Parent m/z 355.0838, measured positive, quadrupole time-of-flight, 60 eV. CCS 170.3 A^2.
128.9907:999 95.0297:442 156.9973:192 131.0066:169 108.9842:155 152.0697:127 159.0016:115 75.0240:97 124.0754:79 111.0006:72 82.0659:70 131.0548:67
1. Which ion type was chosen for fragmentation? [M+H]+
2. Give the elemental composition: C14H15ClF4N2O2
3. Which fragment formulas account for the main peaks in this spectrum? 124.0754 C7H10NO+; 108.9842 C6H2Cl+; 95.0297 C6H4F+
4. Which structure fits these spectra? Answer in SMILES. NC1CCC(C(F)(F)F)N(C(=O)COc2ccc(F)cc2Cl)C1
